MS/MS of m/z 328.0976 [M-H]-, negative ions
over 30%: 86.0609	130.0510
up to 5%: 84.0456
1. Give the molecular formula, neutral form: C13H19N3O5S
2. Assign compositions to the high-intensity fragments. 130.0510 C5H8NO3-; 86.0609 C4H8NO-; 84.0456 C4H6NO-
3. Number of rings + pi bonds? 6
4. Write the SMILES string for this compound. CN(C)S(=O)(=O)Nc1cccc(OC(=O)N2CCOCC2)c1
5. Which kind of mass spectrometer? Bruker timsTOF Pro 2
6. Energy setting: 60 eV
7. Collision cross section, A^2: 178.0
